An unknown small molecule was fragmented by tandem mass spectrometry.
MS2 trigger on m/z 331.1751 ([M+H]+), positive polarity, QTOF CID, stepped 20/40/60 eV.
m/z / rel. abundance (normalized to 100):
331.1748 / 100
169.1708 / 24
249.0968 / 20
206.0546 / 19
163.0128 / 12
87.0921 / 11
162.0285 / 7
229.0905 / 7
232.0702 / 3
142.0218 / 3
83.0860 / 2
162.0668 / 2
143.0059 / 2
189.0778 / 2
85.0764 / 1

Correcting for [M+H]+, the parent compound comes out at 331.1751 - 1.0073 = 330.1678 Da.
The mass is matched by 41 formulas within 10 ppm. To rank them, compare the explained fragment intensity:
C12H22F4N4O2 -0.2 ppm, 99%
C15H21F3N4O +3.3 ppm, 99%
C10H27FN6OS2 +1.9 ppm, 97%
C11H23N8O2P -1.0 ppm, 91%
C17H25ClF2N2 +1.2 ppm, 91%
Fragment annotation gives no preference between C15H21F3N4O and C12H22F4N4O2; C15H21F3N4O is the formula (+3.3 ppm, RDBE 6).
Assign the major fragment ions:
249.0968 C9H12F3N4O+, loss of C6H10
206.0546 C7H7F3N3O+, loss of C8H15N
169.1708 C10H21N2+, loss of C5HF3N2O
163.0128 C5H2F3N2O+, loss of C10H20N2
87.0921 C4H11N2+, loss of C11H11F3N2O
For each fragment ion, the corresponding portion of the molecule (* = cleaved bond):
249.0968 *N1CCN(C(=O)c2nc[nH]c2C(F)(F)F)CC1
169.1708 *N1CCN(C2CCCCC2)CC1
163.0128 *C(=O)c1nc[nH]c1C(F)(F)F
87.0921 *N1CCN(*)CC1
The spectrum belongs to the C15H21F3N4O compound C(F)(F)(F)c1[nH]cnc1C(=O)N1CCN(C2CCCCC2)CC1.
